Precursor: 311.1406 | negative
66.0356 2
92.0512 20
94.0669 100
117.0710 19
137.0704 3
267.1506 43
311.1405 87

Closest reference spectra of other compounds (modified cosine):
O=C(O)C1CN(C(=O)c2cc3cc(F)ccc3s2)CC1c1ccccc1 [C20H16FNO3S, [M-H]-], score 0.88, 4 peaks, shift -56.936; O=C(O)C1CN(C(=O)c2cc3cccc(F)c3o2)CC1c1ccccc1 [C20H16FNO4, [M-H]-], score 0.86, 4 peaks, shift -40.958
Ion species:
[M-H]-
Monoisotopic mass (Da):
312.1474
What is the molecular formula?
C18H20N2O3
Major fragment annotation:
267.1506 C17H19N2O-, 117.0710 C9H9-, 94.0669 C6H8N-, 92.0512 C6H6N-
Equivalents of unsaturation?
10
Compound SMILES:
C1C(C(=O)O)C(c2ccccc2)CN1C(=O)C1(C#N)CCCC1
Instrument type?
Bruker timsTOF Pro 2
Collision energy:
20/40/60 eV combined
CCS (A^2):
177.9
